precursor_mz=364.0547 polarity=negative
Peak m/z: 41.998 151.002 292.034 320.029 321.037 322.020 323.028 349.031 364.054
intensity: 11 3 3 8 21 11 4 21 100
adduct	[M-H]-
candidate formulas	C14H12F5N3OS (-0.4 ppm), C13H15Cl2F2N5O (-0.5 ppm), C8H12ClF4N7O3 (-1.8 ppm), C19H12FN3O2S (-4.0 ppm), C15H13F5NO2P (+4.3 ppm); 71 CHNOPSFCl formulas within 5 ppm
formula	C19H12FN3O2S
fragments	349.031 C18H8FN3O2S-; 323.028 C17H8FN2O2S-; 322.020 C17H7FN2O2S-; 320.029 C17H7FN3OS-; 41.998 CNO-
diagnostic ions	41.998 = cyanate
smiles	CC1=NN=C(c2cc3c(F)cccc3s2)c2cc3oc(=O)[nH]c3cc2C1
name	Afizagabar
instrument	Orbitrap ID-X
collision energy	stepped or merged NCE 20/45/60
